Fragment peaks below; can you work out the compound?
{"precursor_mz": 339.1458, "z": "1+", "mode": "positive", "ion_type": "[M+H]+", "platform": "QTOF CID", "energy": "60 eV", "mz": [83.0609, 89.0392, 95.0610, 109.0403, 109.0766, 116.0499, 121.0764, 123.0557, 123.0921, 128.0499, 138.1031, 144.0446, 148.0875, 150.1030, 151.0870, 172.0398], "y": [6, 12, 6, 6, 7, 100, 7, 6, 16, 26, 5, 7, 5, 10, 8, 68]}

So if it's [M+H]+, the molecule itself is 339.1458 - 1.0073 = 338.1385 Da.
Candidates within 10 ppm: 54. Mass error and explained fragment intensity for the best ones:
C15H19FN4O4 -1.5 ppm, 100%
C18H18N4O3 +1.9 ppm, 100%
C12H19N8O2P +4.9 ppm, 100%
Tied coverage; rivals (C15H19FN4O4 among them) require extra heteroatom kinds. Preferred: C18H18N4O3, +1.9 ppm, RDBE 12.
Assign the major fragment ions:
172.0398 C10H6NO2+, loss of C8H13N3O
151.0870 C8H11N2O+, loss of C10H8N2O2
150.1030 C8H12N3+, loss of C10H7NO3
144.0446 C9H6NO+, loss of C9H13N3O2
128.0499 C9H6N+, loss of C9H13N3O3
123.0921 C7H11N2+, loss of C11H8N2O3
121.0764 C7H9N2+, loss of C11H10N2O3
116.0499 C8H6N+, loss of C10H13N3O3
109.0766 C6H9N2+, loss of C12H10N2O3
Final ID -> Cn1ccnc1C1OCCC1NC(=O)c1cc2ccccc2[nH]c1=O | C18H18N4O3
